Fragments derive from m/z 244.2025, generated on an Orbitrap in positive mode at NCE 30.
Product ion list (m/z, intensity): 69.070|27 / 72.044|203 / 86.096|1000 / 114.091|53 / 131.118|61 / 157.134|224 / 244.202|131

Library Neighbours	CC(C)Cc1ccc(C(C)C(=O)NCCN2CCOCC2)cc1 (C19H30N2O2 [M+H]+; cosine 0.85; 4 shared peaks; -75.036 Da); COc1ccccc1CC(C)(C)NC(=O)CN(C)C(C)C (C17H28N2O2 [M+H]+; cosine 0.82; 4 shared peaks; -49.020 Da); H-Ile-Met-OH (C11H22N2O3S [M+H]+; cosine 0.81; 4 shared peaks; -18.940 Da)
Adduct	[M+H]+
Formula	C12H25N3O2
Precursor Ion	C12H26N3O2+
Fragments	157.134 C8H17N2O+; 86.096 C5H12N+; 72.044 C3H6NO+
Groups	amide, primary amine, tertiary amine, morpholine
Smiles	CCC(C)C(N)C(=O)NCCN1CCOCC1
